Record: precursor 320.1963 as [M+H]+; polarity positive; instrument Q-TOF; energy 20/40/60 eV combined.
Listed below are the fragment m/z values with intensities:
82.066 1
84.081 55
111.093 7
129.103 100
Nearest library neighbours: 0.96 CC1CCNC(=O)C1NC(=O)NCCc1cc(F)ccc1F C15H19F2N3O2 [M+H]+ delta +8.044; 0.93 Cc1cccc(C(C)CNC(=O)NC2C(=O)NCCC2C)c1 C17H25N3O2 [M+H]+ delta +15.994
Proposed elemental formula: C17H25N3O3
Note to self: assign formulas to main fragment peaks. 129.103 C6H13N2O+; 111.093 C6H11N2+; 84.081 C5H10N+
Can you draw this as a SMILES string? Cc1cccc(OCC(C)NC(=O)NC2C(=O)NCCC2C)c1
